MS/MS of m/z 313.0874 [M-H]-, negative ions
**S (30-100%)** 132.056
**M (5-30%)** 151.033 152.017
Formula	C14H14N6OS
Smiles	Cc1sc(-n2cnnn2)c(C(=O)NCc2ccccn2)c1C
Instrument	Orbitrap ID-X
Collision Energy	NCE 45
